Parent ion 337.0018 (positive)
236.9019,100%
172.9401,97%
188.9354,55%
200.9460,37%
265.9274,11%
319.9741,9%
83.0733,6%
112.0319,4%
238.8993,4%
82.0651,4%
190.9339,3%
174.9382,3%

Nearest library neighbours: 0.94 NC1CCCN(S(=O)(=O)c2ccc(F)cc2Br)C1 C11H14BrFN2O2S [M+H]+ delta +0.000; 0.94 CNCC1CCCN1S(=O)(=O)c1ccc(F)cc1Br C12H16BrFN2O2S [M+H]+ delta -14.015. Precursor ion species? [M+H]+. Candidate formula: C11H14BrFN2O2S. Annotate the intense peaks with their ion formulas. 319.9741 C11H12BrFNO2S+; 265.9274 C10H5BrNOS+; 236.9019 C6H3BrFO2S+; 172.9401 C6H3BrF+; 83.0733 C5H9N+. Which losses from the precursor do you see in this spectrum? H3N (ammonia) to 319.9741. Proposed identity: 1-[1-(2-bromo-4-fluorobenzenesulfonyl)pyrrolidin-3-yl]methanamine. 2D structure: NCC1CCN(S(=O)(=O)c2ccc(F)cc2Br)C1. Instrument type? Bruker timsTOF Pro 2. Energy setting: 40 eV. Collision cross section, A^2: 163.0.
